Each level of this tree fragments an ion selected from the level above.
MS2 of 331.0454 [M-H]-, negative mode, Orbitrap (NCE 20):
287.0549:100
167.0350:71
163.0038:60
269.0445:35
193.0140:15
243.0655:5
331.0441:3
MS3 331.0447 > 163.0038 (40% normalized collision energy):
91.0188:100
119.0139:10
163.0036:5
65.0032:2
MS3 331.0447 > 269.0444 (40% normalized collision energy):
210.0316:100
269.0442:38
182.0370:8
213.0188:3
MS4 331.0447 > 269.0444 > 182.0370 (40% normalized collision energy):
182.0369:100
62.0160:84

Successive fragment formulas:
C16H11O8- -(C8H8O4)-> C8H3O4-
C16H11O8- -(CH2O3)-> C15H9O5- -(C3H3O3)-> C12H6O2-
{"formula": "C16H12O8", "smiles": "O=C(c1c(O)cc(C(=O)OC)cc1O)c1c(O)cccc1C(=O)O"}
